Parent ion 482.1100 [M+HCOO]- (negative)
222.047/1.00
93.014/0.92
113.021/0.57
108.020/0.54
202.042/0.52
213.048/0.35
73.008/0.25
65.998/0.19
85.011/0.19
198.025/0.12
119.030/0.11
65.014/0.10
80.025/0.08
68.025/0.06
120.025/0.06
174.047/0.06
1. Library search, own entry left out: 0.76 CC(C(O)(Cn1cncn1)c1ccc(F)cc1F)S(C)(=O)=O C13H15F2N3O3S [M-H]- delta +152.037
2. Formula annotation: C22H17F2N5OS
3. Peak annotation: 113.021 C6H3F2-, 108.020 C4H2N3O-, 93.014 C6H2F-, 80.025 C3H2N3-, 73.008 C6H-, 68.025 C2H2N3-, 65.014 C3HN2-
4. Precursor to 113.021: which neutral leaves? C17H15N5O3S
5. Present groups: alcohol; nitrile; benzene ring; thiazole; aryl fluoride
6. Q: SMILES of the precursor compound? CC(c1nc(-c2ccc(C#N)cc2)cs1)C(O)(Cn1cncn1)c1cc(F)ccc1F
7. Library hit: Isavuconazole
8. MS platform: Orbitrap ID-X, MSn scans merged into one pseudo-MS2
9. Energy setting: NCE 15/20/40/60 merged
